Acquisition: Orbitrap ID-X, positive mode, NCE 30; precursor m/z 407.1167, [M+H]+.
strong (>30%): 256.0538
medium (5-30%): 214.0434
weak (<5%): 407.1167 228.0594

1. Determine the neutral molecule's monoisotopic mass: 406.1100
2. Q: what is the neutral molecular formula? C21H18N4O3S
3. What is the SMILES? Cc1cc2nnc(SCC(=O)Nc3ccc4c(c3)OCCO4)n2c2ccccc12
